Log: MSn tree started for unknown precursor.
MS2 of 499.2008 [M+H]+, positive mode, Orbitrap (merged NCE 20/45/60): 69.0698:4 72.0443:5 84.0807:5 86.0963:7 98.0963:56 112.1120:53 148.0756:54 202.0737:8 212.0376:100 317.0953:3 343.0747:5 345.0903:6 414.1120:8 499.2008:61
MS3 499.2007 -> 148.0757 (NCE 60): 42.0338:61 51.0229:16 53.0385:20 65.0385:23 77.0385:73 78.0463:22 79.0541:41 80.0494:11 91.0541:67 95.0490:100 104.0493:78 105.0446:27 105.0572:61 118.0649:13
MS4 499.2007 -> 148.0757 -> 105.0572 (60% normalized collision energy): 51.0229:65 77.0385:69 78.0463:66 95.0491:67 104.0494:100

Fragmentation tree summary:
C25H31N4O5S+ -(C16H21N3O4S)-> C9H10NO+ -(C2H3O)-> C7H7N+
Formula: C25H30N4O5S
Smiles: CN(C)S(=O)(=O)c1ccc(C(O)=C2C(=O)C(=O)N(CCN3CCCCC3)C2c2cccnc2)cc1
